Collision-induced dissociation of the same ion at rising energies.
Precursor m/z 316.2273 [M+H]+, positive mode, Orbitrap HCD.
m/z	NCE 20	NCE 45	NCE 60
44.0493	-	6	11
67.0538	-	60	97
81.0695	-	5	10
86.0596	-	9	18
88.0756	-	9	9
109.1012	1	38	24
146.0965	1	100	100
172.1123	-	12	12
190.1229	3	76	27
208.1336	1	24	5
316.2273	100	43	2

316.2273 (C20H30NO2+) dominates at low energy and 146.0965 (C10H12N+) at high energy.
fragments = 208.1336 C12H18NO2+; 190.1229 C12H16NO+; 172.1123 C12H14N+; 146.0965 C10H12N+; 109.1012 C8H13+; 86.0596 C4H8NO+; 81.0695 C6H9+; 67.0538 C5H7+
formula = C20H29NO2
class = Organoheterocyclic compounds / Tetrahydroisoquinolines
smiles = OC(COCC1CC2CCC1C2)CN1CCc2ccccc2C1
